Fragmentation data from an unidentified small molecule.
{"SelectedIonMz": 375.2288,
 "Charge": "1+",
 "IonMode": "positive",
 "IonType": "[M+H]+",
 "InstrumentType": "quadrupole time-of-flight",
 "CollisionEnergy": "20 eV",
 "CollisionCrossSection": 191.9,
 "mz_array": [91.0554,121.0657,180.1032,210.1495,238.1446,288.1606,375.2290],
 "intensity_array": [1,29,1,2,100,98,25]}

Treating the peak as [M+H]+ leaves a neutral of 375.2288 - 1.0073 = 374.2215 Da.
How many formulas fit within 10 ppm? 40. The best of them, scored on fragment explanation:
C18H31FN2O5 -0.5 ppm, 100%
C14H30N8O2S +0.7 ppm, 100%
C21H30N2O4 +2.6 ppm, 100%
C11H28F2N8O4 +3.6 ppm, 100%
C17H26N8O2 +9.8 ppm, 100%
C21H30N2O4 or C17H26N8O2? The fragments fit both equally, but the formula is C21H30N2O4 (+2.6 ppm, RDBE 8).
The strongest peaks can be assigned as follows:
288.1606 C17H22NO3+, loss of morpholine (C4H9NO)
238.1446 C13H20NO3+, loss of C8H11NO
121.0657 C8H9O+, loss of C13H22N2O3
Output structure COc1ccccc1CNC(=O)CC1(CC(=O)N2CCOCC2)CCCC1, formula C21H30N2O4.
